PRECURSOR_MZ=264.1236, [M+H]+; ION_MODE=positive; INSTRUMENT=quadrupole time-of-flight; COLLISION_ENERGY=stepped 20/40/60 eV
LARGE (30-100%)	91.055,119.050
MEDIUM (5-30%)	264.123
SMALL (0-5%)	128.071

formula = C14H17NO4
smiles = Cc1cccc(C(=O)N2CCOC(CC(=O)O)C2)c1
